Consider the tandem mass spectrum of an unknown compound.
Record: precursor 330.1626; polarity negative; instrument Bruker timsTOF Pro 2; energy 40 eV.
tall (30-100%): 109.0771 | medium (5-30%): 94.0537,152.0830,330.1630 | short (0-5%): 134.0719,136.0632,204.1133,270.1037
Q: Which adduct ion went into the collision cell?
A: [M-H]-
Q: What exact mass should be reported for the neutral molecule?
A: 331.1696
Q: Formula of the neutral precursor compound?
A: C18H22FN3O2
Q: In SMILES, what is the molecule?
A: CC(C)c1nc(C(=O)NC2(c3ccc(F)cc3)CCOCC2)c[nH]1
Q: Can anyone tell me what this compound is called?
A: N-[4-(4-fluorophenyl)oxan-4-yl]-2-(propan-2-yl)-1H-imidazole-4-carboxamide
